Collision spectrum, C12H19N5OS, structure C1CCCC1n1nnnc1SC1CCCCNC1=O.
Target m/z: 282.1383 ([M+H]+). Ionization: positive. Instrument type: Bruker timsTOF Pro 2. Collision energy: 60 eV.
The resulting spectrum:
strong (>30%): 82.0655 84.0817 98.0603 112.0761 116.0532
medium (5-30%): 73.0110 80.0504 84.0450 87.0269 96.0809 99.0269 144.0482
CCS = 162.8
